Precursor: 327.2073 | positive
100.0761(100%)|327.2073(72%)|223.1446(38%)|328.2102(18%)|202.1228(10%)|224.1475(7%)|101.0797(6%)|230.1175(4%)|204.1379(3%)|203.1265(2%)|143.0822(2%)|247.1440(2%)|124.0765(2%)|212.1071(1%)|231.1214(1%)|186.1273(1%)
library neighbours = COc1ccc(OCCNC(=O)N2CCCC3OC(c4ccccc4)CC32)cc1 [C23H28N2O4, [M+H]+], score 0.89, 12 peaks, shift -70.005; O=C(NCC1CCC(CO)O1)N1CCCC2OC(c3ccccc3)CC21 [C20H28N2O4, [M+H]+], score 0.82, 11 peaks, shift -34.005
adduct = [M+H]+
formula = C20H26N2O2
fragments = 230.1175 C14H16NO2+, 223.1446 C12H19N2O2+, 204.1379 C13H18NO+, 202.1228 C13H16NO+, 100.0761 C5H10NO+
smiles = O1C(c2ccccc2)CC2C1CCCN2C(=O)NCC1=CCCC1
instrument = Bruker timsTOF Pro 2
collision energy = 20 eV
ccs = 182.2
